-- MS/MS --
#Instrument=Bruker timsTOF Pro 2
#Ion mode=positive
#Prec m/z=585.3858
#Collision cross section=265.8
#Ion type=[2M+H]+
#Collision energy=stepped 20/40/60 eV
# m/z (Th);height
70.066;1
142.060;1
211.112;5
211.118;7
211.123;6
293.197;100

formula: C15H24N4O2
groups: amide; secondary amine; pyrrolidine; pyrazole
smiles: O=C(COC1CCCCC1)Nc1ccn(C2CCNC2)n1
